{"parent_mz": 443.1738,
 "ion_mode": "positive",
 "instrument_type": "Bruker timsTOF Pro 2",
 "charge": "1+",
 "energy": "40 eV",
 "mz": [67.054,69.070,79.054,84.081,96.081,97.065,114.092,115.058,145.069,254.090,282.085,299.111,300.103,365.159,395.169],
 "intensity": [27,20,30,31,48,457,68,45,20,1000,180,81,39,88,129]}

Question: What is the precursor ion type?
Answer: [M+H]+
Question: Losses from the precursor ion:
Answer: CH4S (methanethiol) to 395.169
Question: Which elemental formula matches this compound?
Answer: C20H25F3N4O2S
Question: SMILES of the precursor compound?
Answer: C(NC(=O)Cc1c(C)nn(-c2ccc(C(F)(F)F)cn2)c1C)C1(SC)CCOCC1
